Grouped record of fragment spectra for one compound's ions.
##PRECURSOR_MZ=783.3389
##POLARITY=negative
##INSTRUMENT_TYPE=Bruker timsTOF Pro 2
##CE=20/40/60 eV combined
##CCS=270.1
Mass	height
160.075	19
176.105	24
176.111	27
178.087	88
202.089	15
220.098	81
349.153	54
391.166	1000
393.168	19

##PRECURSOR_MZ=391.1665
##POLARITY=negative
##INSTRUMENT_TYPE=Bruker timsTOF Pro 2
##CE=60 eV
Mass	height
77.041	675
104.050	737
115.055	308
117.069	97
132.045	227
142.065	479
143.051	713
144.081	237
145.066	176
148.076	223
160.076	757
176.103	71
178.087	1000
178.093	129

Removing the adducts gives 392.1731 from 783.3389 as [2M-H]-; 392.1738 from 391.1665 as [M-H]-.
1. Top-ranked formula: C23H24N2O4
2. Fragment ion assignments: from the [2M-H]- precursor, 391.166 C23H23N2O4-, 220.098 C12H14NO3-, 178.087 C10H12NO2-
3. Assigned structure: CC(=O)N1C=Cc2ccccc2C1CC(=O)NC(CCC(=O)O)c1ccccc1
